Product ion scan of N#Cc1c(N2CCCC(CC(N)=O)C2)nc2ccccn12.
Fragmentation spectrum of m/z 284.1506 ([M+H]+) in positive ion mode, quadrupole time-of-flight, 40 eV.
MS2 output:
(159.067 | 27) = C8H7N4+; (171.067 | 100) = C9H7N4+; (185.083 | 54) = C10H9N4+; (197.083 | 28) = C11H9N4+; (211.099 | 40) = C12H11N4+; (223.100 | 28) = C13H11N4+; (249.114 | 35) = C15H13N4+; (267.124 | 44) = C15H15N4O+
